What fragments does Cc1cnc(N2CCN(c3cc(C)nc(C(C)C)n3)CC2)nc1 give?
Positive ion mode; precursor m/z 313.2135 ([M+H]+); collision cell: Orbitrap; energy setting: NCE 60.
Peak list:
over 30%: [162.1021 [C9H12N3+]]
5 to 30%: [178.1336 [C10H16N3+] 111.0549 147.0787 [C8H9N3+] 136.0865 [C7H10N3+] 109.0756 163.1102 [C9H13N3+] 68.0491 [C4H6N+] 151.1225 120.0552 [C6H6N3+]]
up to 5%: [150.1148 135.0914 [C8H11N2+] 137.1069 [C8H13N2+] 145.0755 [C9H9N2+] 83.0599 [C4H7N2+] 122.0835 [C7H10N2+]]
